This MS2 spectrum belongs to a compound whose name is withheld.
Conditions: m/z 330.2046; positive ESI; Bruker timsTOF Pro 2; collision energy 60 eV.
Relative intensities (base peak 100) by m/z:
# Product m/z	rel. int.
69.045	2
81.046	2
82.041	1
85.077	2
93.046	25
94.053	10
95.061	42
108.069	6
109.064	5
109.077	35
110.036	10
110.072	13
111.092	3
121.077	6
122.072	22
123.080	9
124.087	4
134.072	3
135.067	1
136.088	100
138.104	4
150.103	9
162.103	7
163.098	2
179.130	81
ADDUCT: [M+H]+
NEUTRAL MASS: 329.1964
PRECURSOR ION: C16H24N7O+
FRAGMENTS: 179.130 C9H15N4+, 136.088 C7H10N3+, 95.061 C5H7N2+
FORMULA: C16H23N7O
RDBE: 9
GROUPS: urea; piperazine; pyrazole; pyrimidine
SMILES: CCCn1cc(NC(=O)N2CCN(c3ccnc(C)n3)CC2)cn1
